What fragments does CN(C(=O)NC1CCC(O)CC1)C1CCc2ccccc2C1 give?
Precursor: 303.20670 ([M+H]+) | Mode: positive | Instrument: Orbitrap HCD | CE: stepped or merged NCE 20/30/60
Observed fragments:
Low abundance: m/z 75.05510 [C2H7N2O+] / 79.05389 [C6H7+] / 116.06175 [C9H8+] / 173.12858 [C8H17N2O2+] / 188.10703 [C12H14NO+]
Less abundant: m/z 81.06963 [C6H9+] / 129.06957 [C10H9+]
Abundant: m/z 91.05390 [C7H7+] / 131.08535 [C10H11+] / 162.12766 [C11H16N+] / 303.20679 [C18H27N2O2+]
